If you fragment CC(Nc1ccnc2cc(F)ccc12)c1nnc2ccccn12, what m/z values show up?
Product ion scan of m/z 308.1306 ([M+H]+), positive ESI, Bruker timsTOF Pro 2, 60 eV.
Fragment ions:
abundant (>30%): [93.045]
less abundant (5-30%): [146.072	163.067	189.083	66.034	147.048	162.072	146.041	117.058]
low abundance (<5%): [78.034	174.060	122.040	120.055	161.063	169.076	136.056]
CCS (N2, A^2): 173.3
